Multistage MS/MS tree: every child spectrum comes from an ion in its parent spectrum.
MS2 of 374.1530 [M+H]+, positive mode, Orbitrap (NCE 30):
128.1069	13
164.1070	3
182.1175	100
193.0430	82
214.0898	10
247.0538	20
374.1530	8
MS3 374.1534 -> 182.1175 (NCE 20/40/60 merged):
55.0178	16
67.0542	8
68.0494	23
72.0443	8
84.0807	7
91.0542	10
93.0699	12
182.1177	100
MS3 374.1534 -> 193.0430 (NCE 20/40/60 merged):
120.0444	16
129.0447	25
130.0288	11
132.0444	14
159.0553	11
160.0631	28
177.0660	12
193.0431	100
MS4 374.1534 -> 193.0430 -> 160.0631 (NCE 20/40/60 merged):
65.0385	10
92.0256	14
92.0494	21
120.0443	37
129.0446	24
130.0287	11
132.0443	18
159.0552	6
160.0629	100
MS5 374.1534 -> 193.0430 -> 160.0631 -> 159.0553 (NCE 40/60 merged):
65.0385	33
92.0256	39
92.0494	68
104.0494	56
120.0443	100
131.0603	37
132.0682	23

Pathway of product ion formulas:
C19H24N3O3S+ -(C9H8N2OS)-> C10H16NO2+
C19H24N3O3S+ -(C10H15NO2)-> C9H9N2OS+ -(HS)-> C9H8N2O+ -(H)-> C9H7N2O+
Q: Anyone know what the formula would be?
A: C19H23N3O3S
Q: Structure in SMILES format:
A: O=C(CCSCc1nc(=O)c2ccccc2[nH]1)N1C2CCC1CC(O)C2
